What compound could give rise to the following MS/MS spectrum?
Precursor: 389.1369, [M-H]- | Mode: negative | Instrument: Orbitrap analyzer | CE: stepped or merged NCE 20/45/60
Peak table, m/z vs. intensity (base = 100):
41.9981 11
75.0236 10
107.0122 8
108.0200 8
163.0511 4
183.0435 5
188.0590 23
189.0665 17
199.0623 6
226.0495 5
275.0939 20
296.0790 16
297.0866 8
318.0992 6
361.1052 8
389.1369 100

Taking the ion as [M-H]-, the neutral mass is 389.1369 + 1.0073 = 390.1442 Da.
Candidates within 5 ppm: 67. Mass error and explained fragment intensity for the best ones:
C11H20FN10O3P +0.1 ppm, 100%
C20H18N6O3 +0.4 ppm, 100%
C12H20ClFN10O2 -0.4 ppm, 96%
C15H19ClN10O +2.5 ppm, 100%
Tie-break: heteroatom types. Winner C20H18N6O3 (+0.4 ppm, RDBE 15); runner-up C15H19ClN10O needs more element kinds.
Fragment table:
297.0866 C14H11N5O3-, loss of C6H6N
296.0790 C14H10N5O3-, loss of C6H7N
189.0665 C10H9N2O2-, loss of C10H8N4O
75.0236 C6H3-, loss of C14H14N6O3
41.9981 CNO-, loss of C19H17N5O2; cyanate
Portions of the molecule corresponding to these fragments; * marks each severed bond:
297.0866 *n1cc(NC(=O)c2ccc3c(=O)n(CC)c(=O)[nH]c3c2)cn1
296.0790 *n1cc(NC(=O)c2ccc3c(=O)n(CC)c(=O)[nH]c3c2)cn1
189.0665 *c1ccc2c(=O)n(CC)c(=O)[nH]c2c1
These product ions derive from CCn1c(=O)[nH]c2cc(C(=O)Nc3cnn(Cc4cccnc4)c3)ccc2c1=O, molecular formula C20H18N6O3.
